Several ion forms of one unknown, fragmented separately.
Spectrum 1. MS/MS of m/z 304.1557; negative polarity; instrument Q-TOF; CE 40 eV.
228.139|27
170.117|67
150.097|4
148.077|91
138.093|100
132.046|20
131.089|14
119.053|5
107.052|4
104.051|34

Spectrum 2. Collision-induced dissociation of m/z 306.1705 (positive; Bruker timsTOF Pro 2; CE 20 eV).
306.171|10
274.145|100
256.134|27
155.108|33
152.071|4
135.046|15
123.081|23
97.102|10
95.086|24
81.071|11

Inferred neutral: 305.1630 from 304.1557 as [M-H]-, 305.1632 from 306.1705 as [M+H]+
FORMULA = C17H23NO4
FRAGMENTS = from the [M+H]+ precursor, 274.145 C16H20NO3+, 256.134 C16H18NO2+, 155.108 C9H15O2+, 123.081 C8H11O+, 95.086 C7H11+
SMILES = COC1CCCC(CC(=O)NCc2cccc(C(=O)O)c2)C1
